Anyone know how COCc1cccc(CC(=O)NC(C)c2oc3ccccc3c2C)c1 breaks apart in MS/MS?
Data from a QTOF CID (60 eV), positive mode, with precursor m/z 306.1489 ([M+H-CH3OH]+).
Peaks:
-----
77.0390 | 454 [C6H5+]
91.0545 | 943 [C7H7+]
103.0542 | 603 [C8H7+]
115.0547 | 400 [C9H7+]
116.0626 | 282 [C9H8+]
128.0623 | 999 [C10H8+]
131.0496 | 942 [C9H7O+]
144.0574 | 367 [C10H8O+]
-----
Collision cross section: 165.4
